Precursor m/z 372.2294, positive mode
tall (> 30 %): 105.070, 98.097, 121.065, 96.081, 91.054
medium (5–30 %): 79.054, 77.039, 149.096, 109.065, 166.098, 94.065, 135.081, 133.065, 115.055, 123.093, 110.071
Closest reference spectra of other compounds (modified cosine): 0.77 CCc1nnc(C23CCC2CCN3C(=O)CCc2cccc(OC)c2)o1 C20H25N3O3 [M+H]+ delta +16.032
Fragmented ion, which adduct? [M+H]+
Formulas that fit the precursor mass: C13H31ClFN7O2 (+2.5 ppm), C21H29N3O3 (+3.3 ppm), C17H35ClFNO4 (-4.7 ppm), C16H27F2N7O (-6.4 ppm), C14H26FN9O2 (+7.5 ppm); 42 CHNOPSFCl formulas within 10 ppm
What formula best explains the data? C21H29N3O3
Which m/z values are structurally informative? 91.054 = benzyl/tropylium, 77.039 = phenyl
Proposed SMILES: Cc1ccc(C(C)C)c(OC(C)C(=O)N2CCCCCC2c2ncon2)c1
Annotated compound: 2-[5-methyl-2-(propan-2-yl)phenoxy]-1-[2-(1,2,4-oxadiazol-3-yl)azepan-1-yl]propan-1-one
Instrument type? Bruker timsTOF Pro 2
Collision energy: 60 eV
Collision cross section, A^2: 189.1
